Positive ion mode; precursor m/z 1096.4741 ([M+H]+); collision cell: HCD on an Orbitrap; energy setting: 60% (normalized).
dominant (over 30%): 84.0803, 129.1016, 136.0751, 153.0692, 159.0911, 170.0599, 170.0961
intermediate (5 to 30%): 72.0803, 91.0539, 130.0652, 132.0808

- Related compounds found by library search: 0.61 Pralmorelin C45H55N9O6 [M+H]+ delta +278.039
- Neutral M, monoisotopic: 1095.4670
- Write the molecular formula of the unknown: C54H69N11O10S2
- For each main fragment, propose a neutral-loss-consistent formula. 170.0961 C12H12N+; 159.0911 C10H11N2+; 136.0751 C8H10NO+
- Neutral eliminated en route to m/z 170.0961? C42H58N10O10S2
- Notes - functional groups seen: amide, lactam, phenol, alcohol, primary amine, benzene ring, indole
- Molecular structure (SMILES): CC(C)C1NC(=O)C(CCCCN)NC(=O)C(Cc2c[nH]c3ccccc23)NC(=O)C(Cc2ccc(O)cc2)NC(=O)C(NC(=O)C(N)Cc2ccc3ccccc3c2)CSSCC(C(=O)NC(C(N)=O)C(C)O)NC1=O
- Proposed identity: Lanreotide
